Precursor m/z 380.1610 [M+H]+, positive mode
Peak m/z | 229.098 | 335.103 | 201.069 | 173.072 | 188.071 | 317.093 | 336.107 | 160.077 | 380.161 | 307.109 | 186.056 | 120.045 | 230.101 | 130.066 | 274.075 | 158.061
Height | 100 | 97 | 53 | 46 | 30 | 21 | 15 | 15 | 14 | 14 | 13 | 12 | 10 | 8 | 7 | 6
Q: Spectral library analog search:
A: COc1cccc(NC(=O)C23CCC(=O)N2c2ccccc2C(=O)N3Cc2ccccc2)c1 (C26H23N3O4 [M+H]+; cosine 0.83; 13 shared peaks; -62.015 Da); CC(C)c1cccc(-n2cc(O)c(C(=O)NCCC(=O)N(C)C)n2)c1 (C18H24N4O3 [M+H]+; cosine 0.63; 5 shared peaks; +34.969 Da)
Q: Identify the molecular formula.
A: C21H21N3O4
Q: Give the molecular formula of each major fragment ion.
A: 335.103 C19H15N2O4+; 229.098 C13H13N2O2+; 173.072 C10H9N2O+
Q: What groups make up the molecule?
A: amide; lactam; methoxy; benzene ring
Q: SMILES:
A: CCN1C(=O)c2ccccc2N2C(=O)CCC12C(=O)Nc1cccc(OC)c1
Q: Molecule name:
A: 4-ethyl-N-(3-methoxyphenyl)-1,5-dioxo-1H,2H,3H,3aH,4H,5H-pyrrolo[1,2-a]quinazoline-3a-carboxamide
Q: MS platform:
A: Bruker timsTOF Pro 2
Q: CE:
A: 20/40/60 eV combined
Q: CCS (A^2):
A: 190.8
